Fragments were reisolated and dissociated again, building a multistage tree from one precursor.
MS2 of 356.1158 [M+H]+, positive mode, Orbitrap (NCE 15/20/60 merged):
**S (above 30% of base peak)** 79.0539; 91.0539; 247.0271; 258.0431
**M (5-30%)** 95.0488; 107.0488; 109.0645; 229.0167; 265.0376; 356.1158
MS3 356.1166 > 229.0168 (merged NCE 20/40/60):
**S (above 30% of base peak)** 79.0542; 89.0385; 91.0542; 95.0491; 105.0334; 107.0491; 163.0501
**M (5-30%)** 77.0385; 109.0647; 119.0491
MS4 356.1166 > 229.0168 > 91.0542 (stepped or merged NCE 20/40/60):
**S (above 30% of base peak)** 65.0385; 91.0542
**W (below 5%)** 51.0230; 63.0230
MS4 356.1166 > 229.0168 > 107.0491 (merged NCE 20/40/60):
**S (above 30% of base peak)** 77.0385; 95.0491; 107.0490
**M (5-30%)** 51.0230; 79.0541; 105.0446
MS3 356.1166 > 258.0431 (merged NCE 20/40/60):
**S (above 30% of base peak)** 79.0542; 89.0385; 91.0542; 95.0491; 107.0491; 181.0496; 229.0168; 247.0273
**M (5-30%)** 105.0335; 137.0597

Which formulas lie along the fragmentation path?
C16H22NO6S+ -(C7H13NO)-> C9H9O5S+ -(C2H2O5S)-> C7H7+
C16H22NO6S+ -(C7H13NO)-> C9H9O5S+ -(C2H2O4S)-> C7H7O+
C16H22NO6S+ -(C6H10O)-> C10H12NO5S+
Formula	C16H21NO6S
Smiles	COc1ccc(CC(=O)O)cc1S(=O)(=O)N1CCC2(CCO2)CC1
